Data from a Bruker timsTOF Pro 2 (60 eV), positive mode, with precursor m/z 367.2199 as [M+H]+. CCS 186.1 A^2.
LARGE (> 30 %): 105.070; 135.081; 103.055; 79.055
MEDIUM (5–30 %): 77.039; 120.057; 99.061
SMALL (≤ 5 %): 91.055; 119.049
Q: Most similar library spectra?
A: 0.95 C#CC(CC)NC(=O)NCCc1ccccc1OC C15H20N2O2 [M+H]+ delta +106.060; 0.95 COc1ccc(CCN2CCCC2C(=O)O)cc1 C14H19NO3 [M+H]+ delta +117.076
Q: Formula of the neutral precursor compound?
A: C20H28F2N2O2
Q: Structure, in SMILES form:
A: COc1ccccc1C(C)N1CCN(C(=O)C2(C(F)F)CCCC2)CC1
